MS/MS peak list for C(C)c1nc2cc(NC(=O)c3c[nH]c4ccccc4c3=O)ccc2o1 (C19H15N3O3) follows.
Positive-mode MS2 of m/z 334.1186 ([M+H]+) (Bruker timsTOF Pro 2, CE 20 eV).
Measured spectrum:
# medium (5-30%)
316.1088 [C19H14N3O2+]
# large (>30%)
163.0871 [C9H11N2O+], 172.0397 [C10H6NO2+], 334.1203 [C19H16N3O3+]
